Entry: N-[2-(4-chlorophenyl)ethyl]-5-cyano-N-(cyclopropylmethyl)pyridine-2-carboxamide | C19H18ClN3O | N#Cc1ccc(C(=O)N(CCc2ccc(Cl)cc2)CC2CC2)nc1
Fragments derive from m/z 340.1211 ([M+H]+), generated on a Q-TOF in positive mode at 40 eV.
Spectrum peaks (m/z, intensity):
abundant (> 30 %) at m/z 103.0548, 139.0316.
less abundant (5–30 %) at m/z 77.0391, 103.0297, 151.0314.
low abundance (≤ 5 %) at m/z 115.0542, 116.0617, 131.0246.
Collision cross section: 176.9
